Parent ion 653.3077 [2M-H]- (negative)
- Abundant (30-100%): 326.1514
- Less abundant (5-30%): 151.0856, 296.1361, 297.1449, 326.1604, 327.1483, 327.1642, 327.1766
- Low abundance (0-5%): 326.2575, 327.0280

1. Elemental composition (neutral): C18H21N3O3
2. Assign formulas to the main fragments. 326.1514 C18H20N3O3-
3. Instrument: Bruker timsTOF Pro 2
4. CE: stepped 20/40/60 eV
5. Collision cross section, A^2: 262.8
